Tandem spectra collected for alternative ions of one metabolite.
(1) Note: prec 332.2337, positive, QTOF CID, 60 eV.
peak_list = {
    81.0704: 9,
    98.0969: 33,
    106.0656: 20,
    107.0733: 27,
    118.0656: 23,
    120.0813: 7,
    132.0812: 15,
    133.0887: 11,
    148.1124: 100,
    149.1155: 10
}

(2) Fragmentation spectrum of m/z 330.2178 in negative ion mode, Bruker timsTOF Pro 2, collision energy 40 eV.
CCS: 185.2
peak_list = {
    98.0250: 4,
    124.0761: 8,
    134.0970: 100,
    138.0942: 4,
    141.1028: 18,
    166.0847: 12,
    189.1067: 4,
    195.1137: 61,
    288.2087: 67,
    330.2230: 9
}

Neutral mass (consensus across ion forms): 331.2264 from 332.2337 as [M+H]+, 331.2251 from 330.2178 as [M-H]-
Which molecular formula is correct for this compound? C19H29N3O2
Which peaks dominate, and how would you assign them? from the [M+H]+ precursor, 148.1124 C10H14N+, 118.0656 C8H8N+, 107.0733 C7H9N+, 106.0656 C7H8N+, 98.0969 C6H12N+
SMILES: C(C)(=O)NC(CC1CCC1)C(=O)NCC(C)(C)c1ncccc1C
